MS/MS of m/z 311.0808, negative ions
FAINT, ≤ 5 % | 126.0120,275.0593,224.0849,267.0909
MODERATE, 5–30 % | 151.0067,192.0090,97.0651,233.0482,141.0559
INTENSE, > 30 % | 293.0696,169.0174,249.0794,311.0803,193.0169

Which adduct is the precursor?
[M-H]-
What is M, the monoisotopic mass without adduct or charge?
312.0877
What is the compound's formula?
C14H17ClN2O4
Key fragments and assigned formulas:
293.0696 C14H14ClN2O3-; 249.0794 C13H14ClN2O-; 233.0482 C12H10ClN2O-; 193.0169 C9H6ClN2O-; 169.0174 C7H6ClN2O-; 151.0067 C7H4ClN2-; 141.0559 C7H9O3-; 97.0651 C6H9O-
Structural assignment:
CC(C)(CC(=O)O)CC(=O)Nc1ccc(Cl)cc1C(N)=O
Which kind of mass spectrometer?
Bruker timsTOF Pro 2
Which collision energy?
20/40/60 eV combined
Collision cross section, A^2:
169.2
